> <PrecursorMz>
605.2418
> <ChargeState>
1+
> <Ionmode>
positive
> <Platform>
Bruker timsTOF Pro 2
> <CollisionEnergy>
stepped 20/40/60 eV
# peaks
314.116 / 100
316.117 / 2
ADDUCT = [2M+Na]+
FORMULA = C19H17NO2
FRAGMENTS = 314.116 C19H17NNaO2+
